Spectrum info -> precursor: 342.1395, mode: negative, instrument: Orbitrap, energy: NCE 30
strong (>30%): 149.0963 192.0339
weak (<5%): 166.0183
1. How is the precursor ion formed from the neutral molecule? [M-H]-
2. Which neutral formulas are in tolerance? C11H20F3N5O4 (+0.1 ppm), C17H21N5OS (+0.3 ppm), C13H24ClF2N3O3 (-1.9 ppm), C9H25N7O3S2 (+2.2 ppm), C12H21F4N5S (+4.1 ppm); 25 CHNOPSFCl formulas within 5 ppm
3. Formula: C17H21N5OS
4. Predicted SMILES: Cc1ccc(C(C)C)c(OCCSc2nc3ncnc(N)c3[nH]2)c1
